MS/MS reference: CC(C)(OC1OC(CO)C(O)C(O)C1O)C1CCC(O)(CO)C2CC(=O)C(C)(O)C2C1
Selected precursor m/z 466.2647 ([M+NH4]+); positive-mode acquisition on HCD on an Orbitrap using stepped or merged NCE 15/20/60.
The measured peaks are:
131.0855 = 8
145.1012 = 10
147.0804 = 6
191.1432 = 9
215.1434 = 14
233.1541 = 57
251.1645 = 100
269.1751 = 37
